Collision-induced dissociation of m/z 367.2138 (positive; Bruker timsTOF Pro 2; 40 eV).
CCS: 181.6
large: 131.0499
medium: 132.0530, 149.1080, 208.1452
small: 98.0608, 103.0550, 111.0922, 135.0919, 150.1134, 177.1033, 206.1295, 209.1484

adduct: [M+H]+
neutral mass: 366.2056
candidate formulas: C21H26N4O2 (+2.6 ppm), C16H26F4N4O (+6.1 ppm), C21H31FO2S (+10.0 ppm); 41 CHNOPSFCl formulas within 10 ppm
formula: C21H26N4O2
fragments: 208.1452 C11H18N3O+, 149.1080 C9H13N2+, 131.0499 C9H7O+
smiles: Cc1nn(C)c(C)c1C1C(CNCc2cc3ccccc3o2)CC(=O)N1C
